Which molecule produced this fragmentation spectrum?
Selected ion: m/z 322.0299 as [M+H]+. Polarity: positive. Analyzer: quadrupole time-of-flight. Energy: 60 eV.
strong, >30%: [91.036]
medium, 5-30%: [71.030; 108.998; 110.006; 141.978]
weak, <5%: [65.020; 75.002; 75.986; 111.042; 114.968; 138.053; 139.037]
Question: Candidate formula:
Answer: C11H10F3N3OS2
Question: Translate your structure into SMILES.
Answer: CC(C)(C(=O)Nc1nc(-c2ccsc2)ns1)C(F)(F)F
